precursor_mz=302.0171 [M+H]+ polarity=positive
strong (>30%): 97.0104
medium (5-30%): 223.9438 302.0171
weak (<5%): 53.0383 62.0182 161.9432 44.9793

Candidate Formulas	C13H13Cl2NOS (+1.1 ppm), C6H12ClF3NO5P (+1.5 ppm), C11H12ClN3OS2 (-4.0 ppm); 31 CHNOPSFCl formulas within 5 ppm
Formula	C13H13Cl2NOS
Smiles	C(NCc1cc(Cl)cc(Cl)c1OC)c1cccs1
Instrument	Orbitrap ID-X
Collision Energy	merged NCE 15/20/60
